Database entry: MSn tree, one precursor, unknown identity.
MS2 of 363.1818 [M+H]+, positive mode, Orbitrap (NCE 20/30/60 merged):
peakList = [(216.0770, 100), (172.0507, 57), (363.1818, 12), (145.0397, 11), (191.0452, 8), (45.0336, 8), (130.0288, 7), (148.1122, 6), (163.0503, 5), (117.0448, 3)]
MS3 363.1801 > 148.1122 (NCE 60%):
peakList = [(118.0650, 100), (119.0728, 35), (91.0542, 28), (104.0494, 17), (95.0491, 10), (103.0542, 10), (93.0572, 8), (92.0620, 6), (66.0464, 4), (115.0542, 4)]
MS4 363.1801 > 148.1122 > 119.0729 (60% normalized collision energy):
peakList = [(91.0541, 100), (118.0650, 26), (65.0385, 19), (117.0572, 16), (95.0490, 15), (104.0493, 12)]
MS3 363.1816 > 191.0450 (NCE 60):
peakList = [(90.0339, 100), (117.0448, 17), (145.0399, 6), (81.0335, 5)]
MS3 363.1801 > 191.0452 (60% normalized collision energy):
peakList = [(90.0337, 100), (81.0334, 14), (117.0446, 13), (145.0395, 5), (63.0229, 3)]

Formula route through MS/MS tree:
C21H23N4O2+ -(C11H9N3O2)-> C10H14N+ -(C2H5)-> C8H9N+
formula	C21H22N4O2
smiles	CCc1ccc(C2CNCCN2C(=O)c2n[nH]c(=O)c3ccccc23)cc1
